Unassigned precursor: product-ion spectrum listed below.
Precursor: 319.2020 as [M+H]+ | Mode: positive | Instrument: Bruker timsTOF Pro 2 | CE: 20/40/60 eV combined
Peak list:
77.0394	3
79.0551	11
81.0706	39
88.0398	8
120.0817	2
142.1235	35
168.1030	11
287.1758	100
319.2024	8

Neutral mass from [M+H]+: 319.2020 - 1.0073 = 318.1947 Da.
Formula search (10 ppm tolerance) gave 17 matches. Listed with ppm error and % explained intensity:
C18H26N2O3 +1.2 ppm, 100%
C12H27N6O2P +4.4 ppm, 100%
C11H23FN8O2 +6.0 ppm, 100%
Equal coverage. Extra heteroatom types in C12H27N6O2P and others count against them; C18H26N2O3 stands (+1.2 ppm, RDBE 7).
The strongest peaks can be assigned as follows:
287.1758 C17H23N2O2+, loss of methanol (CH4O)
168.1030 C9H14NO2+, loss of C9H13NO
142.1235 C8H16NO+, loss of C10H11NO2
88.0398 C3H6NO2+, loss of C15H21NO
81.0706 C6H9+, loss of C12H18N2O3
79.0551 C6H7+, loss of C12H20N2O3
77.0394 C6H5+, loss of C12H22N2O3; phenyl
Substructure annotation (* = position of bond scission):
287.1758 *C(CNC(=O)N1CCOCC2(CCC2)C1)c1ccccc1
168.1030 *C(=O)N1CCOCC2(CCC2)C1
142.1235 *N1CCOCC2(CCC2)C1
81.0706 *CC1(C*)CCC1
Pretty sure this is N-(2-methoxy-2-phenylethyl)-6-oxa-9-azaspiro[3.6]decane-9-carboxamide, C18H26N2O3, SMILES COC(CNC(=O)N1CCOCC2(CCC2)C1)c1ccccc1.
